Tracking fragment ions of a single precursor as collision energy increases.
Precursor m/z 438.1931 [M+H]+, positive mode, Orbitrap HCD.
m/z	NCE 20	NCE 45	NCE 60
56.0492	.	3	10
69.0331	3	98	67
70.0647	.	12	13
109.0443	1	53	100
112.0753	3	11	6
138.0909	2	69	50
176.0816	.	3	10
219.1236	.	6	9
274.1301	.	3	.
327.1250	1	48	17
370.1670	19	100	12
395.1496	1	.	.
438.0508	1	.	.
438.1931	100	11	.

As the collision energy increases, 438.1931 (C23H25FN5O3+) gives way to 109.0443 (C7H6F+) as the dominant ion.
- Main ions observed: 370.1670 C19H21FN5O2+, 327.1250 C17H16FN4O2+, 138.0909 C8H12NO+, 112.0753 C6H10NO+, 109.0443 C7H6F+, 70.0647 C4H8N+, 69.0331 C4H5O+
- Molecular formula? C23H24FN5O3
- Deduced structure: Cn1c(=O)n(Cc2ccccc2F)c(=O)c2c(N3CCN(C(=O)C4CC4)CC3)ccnc21
